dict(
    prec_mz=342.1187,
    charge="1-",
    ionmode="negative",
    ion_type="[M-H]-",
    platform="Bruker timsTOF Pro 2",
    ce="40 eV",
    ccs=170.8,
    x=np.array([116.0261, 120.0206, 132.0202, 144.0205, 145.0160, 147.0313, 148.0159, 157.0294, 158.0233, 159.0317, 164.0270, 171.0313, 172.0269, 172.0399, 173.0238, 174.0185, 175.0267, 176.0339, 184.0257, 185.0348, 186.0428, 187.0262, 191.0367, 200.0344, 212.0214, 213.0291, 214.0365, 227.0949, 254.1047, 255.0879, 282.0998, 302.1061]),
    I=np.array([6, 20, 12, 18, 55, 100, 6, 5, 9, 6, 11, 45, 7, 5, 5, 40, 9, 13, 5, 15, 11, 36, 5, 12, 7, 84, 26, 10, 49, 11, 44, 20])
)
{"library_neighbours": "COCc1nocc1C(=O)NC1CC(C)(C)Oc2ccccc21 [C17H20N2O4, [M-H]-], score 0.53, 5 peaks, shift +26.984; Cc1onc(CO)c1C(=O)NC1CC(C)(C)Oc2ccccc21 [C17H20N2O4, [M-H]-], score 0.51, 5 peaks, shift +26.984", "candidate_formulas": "C16H20ClF2N3O (-0.9 ppm), C14H16F3N5O2 (+1.1 ppm), C19H19ClFN3 (+2.4 ppm), C17H15F2N5O (+4.4 ppm), C16H17N5O4 (-6.1 ppm); 60 CHNOPSFCl formulas within 10 ppm", "formula": "C14H16F3N5O2", "fragments": "282.0998 C14H12N5O2-; 254.1047 C13H12N5O-; 187.0262 C8H3N4O2-; 147.0313 C6H3N4O-; 120.0206 C5H2N3O-", "groups": "amide, pyrazole, pyrimidine, trifluoromethyl", "smiles": "N(CC(F)(F)F)(C(=O)Cn1[nH]cc2c(=O)ncnc1-2)C1CCCC1"}
